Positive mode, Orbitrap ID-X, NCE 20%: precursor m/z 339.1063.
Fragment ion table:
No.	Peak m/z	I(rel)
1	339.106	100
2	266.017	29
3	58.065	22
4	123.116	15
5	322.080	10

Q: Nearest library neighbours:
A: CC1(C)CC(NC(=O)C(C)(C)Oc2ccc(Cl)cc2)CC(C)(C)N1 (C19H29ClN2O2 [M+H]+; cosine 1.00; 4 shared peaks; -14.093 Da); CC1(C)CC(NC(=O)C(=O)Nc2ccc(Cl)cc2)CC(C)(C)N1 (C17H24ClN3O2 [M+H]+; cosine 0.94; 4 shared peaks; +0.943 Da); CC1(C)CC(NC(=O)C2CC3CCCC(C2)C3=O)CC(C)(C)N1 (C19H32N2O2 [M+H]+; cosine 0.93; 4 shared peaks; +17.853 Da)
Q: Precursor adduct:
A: [M+H]+
Q: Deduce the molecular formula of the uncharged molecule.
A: C16H23BrN2O
Q: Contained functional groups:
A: amide; secondary amine; benzene ring; piperidine; aryl bromide
Q: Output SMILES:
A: CC1(C)CC(NC(=O)c2cccc(Br)c2)CC(C)(C)N1
